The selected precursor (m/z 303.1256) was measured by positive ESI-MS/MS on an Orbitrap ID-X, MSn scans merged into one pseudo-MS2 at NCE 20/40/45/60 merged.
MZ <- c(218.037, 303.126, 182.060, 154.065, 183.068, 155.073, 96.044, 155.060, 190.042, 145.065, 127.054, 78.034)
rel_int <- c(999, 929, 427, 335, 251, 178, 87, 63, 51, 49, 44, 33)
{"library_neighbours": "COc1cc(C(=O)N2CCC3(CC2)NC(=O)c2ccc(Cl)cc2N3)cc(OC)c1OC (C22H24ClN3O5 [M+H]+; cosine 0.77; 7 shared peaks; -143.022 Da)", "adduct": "[M+H]+", "formula": "C17H19ClN2O", "smiles": "Clc1ccccc1Oc1ncccc1CN1CCCCC1", "name": "2-(2-chlorophenoxy)-3-(1-piperidinylmethyl)pyridine"}
